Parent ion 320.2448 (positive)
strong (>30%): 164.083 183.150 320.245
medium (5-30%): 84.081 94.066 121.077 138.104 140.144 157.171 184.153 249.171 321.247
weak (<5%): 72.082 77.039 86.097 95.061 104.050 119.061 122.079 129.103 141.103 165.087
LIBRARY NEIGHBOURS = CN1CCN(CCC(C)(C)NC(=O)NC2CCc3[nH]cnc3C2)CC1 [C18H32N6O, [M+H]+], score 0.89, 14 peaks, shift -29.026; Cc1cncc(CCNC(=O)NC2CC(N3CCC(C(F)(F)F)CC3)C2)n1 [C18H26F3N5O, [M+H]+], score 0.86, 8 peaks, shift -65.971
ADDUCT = [M+H]+
NEUTRAL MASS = 319.2372
FORMULA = C17H29N5O
PRECURSOR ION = C17H30N5O+
RDBE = 6
GROUPS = tertiary amine; urea; pyrrolidine; imidazole
SMILES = CC(C)(CNC(=O)NC1CCc2[nH]cnc2C1)CN1CCCC1
INSTRUMENT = Bruker timsTOF Pro 2
COLLISION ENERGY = 20/40/60 eV combined
CCS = 179.2
